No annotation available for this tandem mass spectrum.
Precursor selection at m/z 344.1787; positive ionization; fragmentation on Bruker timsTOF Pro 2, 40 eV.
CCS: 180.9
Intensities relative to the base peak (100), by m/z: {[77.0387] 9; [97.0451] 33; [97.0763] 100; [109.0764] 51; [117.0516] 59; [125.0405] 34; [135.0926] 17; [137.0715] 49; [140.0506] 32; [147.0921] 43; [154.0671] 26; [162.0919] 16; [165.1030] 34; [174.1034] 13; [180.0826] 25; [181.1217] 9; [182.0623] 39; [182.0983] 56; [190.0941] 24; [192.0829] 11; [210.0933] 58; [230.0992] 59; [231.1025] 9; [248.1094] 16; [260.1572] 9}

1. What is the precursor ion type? [M+H]+
2. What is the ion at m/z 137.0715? C7H9N2O+
3. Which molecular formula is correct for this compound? C16H23F2N3O3
4. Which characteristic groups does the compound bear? amide, alcohol, pyrazole
5. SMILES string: Cc1c(C2OCCC2NC(=O)C(F)(F)C2(O)CCCC2)cnn1C
